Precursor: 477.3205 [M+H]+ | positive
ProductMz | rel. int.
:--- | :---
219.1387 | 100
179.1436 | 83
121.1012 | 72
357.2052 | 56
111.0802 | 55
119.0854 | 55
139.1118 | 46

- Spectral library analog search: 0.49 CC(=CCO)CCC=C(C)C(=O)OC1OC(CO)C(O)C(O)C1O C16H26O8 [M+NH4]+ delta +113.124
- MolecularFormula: C28H44O6
- Formula, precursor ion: C28H45O6+
- Notes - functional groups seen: ketone; alcohol; steroid-type tetracycle
- Putative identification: Ergosta-7,24(28)-dien-6-one, 2,3,14,20,22-pentahydroxy-, (2beta,3beta,5beta,22R)-
- Canonical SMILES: C1CC2C(=CC(=O)C3CC(O)C(O)CC32C)C2(O)CCC(C(C)(O)C(O)CC(=C)C(C)C)C12C
- Organisms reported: Polyporus umbellatus
- Instrument: Orbitrap ID-X
- Energy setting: 20% (normalized)
